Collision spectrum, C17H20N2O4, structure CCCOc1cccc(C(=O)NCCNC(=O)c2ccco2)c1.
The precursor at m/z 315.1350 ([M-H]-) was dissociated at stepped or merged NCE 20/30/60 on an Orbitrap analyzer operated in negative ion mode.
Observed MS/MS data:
# Large
41.9980 315.1348
# Medium
67.0183 110.0242 178.0867 247.1085
